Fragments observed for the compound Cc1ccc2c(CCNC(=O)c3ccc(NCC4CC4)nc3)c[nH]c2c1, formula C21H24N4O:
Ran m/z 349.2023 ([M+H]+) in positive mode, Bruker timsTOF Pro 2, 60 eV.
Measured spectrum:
                mz  RelativeIntensity              label
========================================================
           66.0340                 16
           78.0341                 17             C5H4N+
           93.0451                 34            C5H5N2+
          106.0522                 18            C6H6N2+
          119.0605                 14            C7H7N2+
          121.0399                100           C6H5N2O+
          133.0398                 23           C7H5N2O+
          143.0734                 74            C10H9N+
          148.0997                 16           C9H12N2+
          150.0667                 12           C7H8N3O+
          156.0810                 17           C11H10N+
          157.0884                 18           C11H11N+
          158.0968                 37           C11H12N+
          162.0664                 11           C8H8N3O+
          170.0963                 11
Collision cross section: 186.9
